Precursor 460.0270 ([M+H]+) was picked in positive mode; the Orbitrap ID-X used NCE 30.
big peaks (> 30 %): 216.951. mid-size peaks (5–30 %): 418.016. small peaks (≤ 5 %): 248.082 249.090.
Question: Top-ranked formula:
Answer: C18H14IN5O2
Question: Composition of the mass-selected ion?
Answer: C18H15IN5O2+
Question: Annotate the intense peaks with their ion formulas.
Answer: 418.016 C16H13IN5O+; 216.951 C7H6I+
Question: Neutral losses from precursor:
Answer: C2H2O (ketene) to 418.016
Question: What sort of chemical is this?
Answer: Organoheterocyclic compounds / Benzimidazoles
Question: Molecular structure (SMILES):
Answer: CC(=O)Nc1nonc1-c1nc2ccccc2n1Cc1cccc(I)c1
